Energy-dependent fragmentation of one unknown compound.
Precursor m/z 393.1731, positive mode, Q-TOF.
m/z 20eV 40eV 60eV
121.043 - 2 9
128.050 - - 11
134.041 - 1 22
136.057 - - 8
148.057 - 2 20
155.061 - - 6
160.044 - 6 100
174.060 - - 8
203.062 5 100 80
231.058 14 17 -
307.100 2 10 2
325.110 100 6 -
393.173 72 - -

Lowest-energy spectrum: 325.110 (C17H14FN4O2+) on top. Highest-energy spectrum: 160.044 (C9H5FN2+) on top.
ADDUCT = [M+H]+
FRAGMENTS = 325.110 C17H14FN4O2+; 307.100 C17H12FN4O+; 231.058 C12H8FN2O2+; 203.062 C11H8FN2O+; 160.044 C9H5FN2+
FORMULA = C22H21FN4O2
SMILES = c1(=O)cc(C)n(-c2ccccc2F)nc1C(=O)N(c1ccccn1)C1CCCC1
